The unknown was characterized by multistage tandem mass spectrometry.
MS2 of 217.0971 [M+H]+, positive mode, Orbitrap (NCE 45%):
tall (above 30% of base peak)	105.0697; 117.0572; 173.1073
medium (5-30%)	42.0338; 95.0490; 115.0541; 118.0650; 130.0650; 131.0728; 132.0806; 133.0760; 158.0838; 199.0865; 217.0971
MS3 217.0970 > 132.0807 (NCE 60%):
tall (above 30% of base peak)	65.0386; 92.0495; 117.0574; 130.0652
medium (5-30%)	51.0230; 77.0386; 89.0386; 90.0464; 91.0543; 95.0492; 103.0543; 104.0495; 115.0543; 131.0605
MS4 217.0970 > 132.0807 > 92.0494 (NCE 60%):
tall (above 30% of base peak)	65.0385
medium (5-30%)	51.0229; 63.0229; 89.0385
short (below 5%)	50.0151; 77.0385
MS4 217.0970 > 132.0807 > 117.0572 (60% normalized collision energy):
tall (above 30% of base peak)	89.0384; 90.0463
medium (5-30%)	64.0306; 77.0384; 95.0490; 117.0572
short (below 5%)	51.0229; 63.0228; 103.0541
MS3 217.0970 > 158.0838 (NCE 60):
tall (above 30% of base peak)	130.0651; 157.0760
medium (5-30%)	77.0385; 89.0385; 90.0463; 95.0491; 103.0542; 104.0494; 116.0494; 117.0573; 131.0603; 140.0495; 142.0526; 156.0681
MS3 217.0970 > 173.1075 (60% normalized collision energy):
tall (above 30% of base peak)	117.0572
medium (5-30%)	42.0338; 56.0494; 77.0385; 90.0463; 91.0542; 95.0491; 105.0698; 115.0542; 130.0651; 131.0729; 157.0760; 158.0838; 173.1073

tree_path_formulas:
C12H13N2O2+ -(C2H3O2)-> C10H10N2+
C12H13N2O2+ -(CO2)-> C11H13N2+
Formula	C12H12N2O2
Smiles	Cc1nn(-c2ccccc2)c(C)c1C(=O)O
